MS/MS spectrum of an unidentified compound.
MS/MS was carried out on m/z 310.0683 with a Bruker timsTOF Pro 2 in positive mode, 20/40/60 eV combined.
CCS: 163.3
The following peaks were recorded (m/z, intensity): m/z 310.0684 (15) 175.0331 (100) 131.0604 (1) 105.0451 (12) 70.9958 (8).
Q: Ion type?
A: [M+H]+
Q: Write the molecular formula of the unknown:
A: C13H15N3O2S2
Q: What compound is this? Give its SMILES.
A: O=S1(=O)CCC(NCc2csc(-c3ccccn3)n2)C1
